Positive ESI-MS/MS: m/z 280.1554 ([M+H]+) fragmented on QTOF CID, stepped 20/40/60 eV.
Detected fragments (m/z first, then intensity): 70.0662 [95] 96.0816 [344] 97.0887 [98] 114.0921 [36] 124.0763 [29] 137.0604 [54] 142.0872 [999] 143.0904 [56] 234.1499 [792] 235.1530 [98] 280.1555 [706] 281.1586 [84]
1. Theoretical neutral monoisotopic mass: 279.1471
2. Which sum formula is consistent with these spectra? C15H21NO4
3. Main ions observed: 234.1499 C14H20NO2+, 142.0872 C7H12NO2+, 137.0604 C8H9O2+, 114.0921 C6H12NO+, 96.0816 C6H10N+, 70.0662 C4H8N+
4. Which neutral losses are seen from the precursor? CH2O2 (formic acid (or H2O + CO)) to 234.1499
5. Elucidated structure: CCOc1ccccc1OCCN1CCCC1C(=O)O
